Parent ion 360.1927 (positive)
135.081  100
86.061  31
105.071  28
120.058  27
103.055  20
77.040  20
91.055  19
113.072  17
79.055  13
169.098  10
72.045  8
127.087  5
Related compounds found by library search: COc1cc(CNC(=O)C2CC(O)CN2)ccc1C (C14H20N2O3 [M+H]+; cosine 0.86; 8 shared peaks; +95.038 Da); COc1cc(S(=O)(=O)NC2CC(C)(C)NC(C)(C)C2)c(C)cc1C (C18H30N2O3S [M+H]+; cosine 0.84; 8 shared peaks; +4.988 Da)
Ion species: [M+H]+
Suggest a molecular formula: C19H25N3O4
To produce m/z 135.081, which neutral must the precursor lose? C10H15N3O3
Are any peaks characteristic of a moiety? 91.055 = benzyl/tropylium, 77.040 = phenyl
Propose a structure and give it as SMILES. CC(C)c1nnc(C2CN(C(=O)Cc3ccc(C)c(OC)c3)CCO2)o1
Instrument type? Bruker timsTOF Pro 2
CE: 60 eV
CCS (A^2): 180.8
